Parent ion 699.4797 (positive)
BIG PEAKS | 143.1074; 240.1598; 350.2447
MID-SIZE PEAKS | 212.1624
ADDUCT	[2M+H]+
NEUTRAL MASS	349.2365
FORMULA	C19H31N3O3
SMILES	Cc1nn(C)c(C)c1C1CCCN1C(=O)C(C)OCC1CCCCO1
NAME	2-[(oxan-2-yl)methoxy]-1-[2-(1,3,5-trimethyl-1H-pyrazol-4-yl)pyrrolidin-1-yl]propan-1-one
INSTRUMENT	Bruker timsTOF Pro 2
COLLISION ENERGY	40 eV
CCS	278.1
